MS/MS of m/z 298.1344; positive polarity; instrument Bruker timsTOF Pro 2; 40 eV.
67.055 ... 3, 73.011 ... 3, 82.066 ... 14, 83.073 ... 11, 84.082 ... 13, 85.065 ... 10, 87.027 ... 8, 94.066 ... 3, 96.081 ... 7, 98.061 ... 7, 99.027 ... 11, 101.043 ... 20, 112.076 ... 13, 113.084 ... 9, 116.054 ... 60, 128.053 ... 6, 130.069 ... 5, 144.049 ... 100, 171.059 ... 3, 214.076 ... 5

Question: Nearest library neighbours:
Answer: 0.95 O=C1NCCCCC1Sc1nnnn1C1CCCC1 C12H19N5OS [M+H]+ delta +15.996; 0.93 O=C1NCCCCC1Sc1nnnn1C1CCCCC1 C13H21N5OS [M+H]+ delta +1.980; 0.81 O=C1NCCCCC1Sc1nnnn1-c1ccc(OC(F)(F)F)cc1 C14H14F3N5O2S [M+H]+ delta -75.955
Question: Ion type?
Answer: [M+H]+
Question: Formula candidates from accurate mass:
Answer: C12H19N5O2S (+4.0 ppm), C7H17F2N9S (-8.2 ppm), C11H18F3N3O3 (-9.8 ppm); 29 CHNOPSFCl formulas within 10 ppm
Question: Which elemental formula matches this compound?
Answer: C12H19N5O2S
Question: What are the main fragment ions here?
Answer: 144.049 C6H10NOS+, 116.054 C5H10NS+, 112.076 C6H10NO+, 101.043 C5H9S+, 82.066 C5H8N+
Question: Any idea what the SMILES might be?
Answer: c1(SC2CCCCNC2=O)nnnn1C1CCOCC1
